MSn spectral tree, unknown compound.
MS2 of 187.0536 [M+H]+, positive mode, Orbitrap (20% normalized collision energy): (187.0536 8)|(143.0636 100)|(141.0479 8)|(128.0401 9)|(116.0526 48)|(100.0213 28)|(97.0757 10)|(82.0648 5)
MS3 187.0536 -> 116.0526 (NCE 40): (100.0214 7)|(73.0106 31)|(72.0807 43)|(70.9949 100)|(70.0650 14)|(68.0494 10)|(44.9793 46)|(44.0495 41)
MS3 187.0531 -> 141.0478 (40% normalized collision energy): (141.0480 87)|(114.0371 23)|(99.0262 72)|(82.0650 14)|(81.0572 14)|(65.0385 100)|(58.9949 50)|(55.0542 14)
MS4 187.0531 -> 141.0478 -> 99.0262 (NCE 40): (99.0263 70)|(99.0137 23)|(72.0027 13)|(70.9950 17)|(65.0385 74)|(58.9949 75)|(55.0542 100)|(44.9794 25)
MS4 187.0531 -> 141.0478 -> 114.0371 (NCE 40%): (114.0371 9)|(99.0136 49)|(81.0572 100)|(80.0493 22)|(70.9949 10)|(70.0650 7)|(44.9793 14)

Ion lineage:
C7H11N2O2S+ -(CH2O2)-> C6H9N2S+ -(CH2N2)-> C5H7S+
C7H11N2O2S+ -(CH2O2)-> C6H9N2S+ -(CHN)-> C5H8NS+
{"formula": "C7H10N2O2S", "smiles": "CN(C)C(C(=O)O)c1cscn1", "name": "2-(dimethylamino)-2-(1,3-thiazol-4-yl)acetic acid"}
